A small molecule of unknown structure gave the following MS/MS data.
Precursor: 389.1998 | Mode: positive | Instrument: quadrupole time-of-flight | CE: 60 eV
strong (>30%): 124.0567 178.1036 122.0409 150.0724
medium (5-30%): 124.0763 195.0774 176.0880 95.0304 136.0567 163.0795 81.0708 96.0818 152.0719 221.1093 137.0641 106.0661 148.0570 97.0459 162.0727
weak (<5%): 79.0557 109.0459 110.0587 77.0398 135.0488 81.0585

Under [M+H]+, neutral M equals 389.1998 - 1.0073 = 388.1925 Da.
Taking C20H25FN4O3 from the 86 candidates at 10 ppm (+3.7 ppm error, RDBE 10).
Going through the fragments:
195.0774 C9H11N2O3+, loss of C11H15FN2
178.1036 C11H13FN+, loss of C9H13N3O3
150.0724 C9H9FN+, loss of C11H17N3O3
124.0567 C7H7FN+, loss of C13H19N3O3
122.0409 C7H5FN+, loss of C13H21N3O3
With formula C20H25FN4O3, the structure that explains the spectrum is CC12CN(C(=O)NC3CCN(c4ccc(F)cc4)CC3)CC1(C)C(=O)NC2=O.
